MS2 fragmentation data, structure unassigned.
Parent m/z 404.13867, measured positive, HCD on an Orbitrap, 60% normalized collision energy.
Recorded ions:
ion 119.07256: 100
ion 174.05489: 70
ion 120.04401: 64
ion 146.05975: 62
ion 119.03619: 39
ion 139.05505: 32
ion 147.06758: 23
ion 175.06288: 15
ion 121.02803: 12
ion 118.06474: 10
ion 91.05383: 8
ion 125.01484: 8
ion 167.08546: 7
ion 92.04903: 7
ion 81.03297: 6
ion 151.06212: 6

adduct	[M+H]+
formula	C23H18FN3O3
smiles	CC(Oc1ccccc1F)C(=O)Nc1ccc(-c2nc(-c3ccccc3)no2)cc1
